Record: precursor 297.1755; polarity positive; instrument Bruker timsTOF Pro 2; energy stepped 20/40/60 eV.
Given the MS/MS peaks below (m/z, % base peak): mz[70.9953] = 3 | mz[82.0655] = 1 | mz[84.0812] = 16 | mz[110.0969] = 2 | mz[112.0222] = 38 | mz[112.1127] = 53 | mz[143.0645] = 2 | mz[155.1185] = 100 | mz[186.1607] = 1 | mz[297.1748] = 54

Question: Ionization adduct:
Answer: [M+H]+
Question: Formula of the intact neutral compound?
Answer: C14H24N4OS
Question: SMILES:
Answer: CCN1CCCC(NC(=O)N(C)Cc2cnc(C)s2)C1
